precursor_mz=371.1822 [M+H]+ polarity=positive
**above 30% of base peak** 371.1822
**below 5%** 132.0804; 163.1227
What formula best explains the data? C18H22N6O3
Substructures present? amide, imide, urea, pyridine, imidazole
Record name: 2-(4,4-diethyl-2,5-dioxoimidazolidin-1-yl)-N-{[2-(1H-imidazol-1-yl)pyridin-4-yl]methyl}acetamide
Structure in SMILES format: CCC1(CC)NC(=O)N(CC(=O)NCc2ccnc(-n3ccnc3)c2)C1=O
Instrument: Orbitrap ID-X
Which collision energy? 20% (normalized)
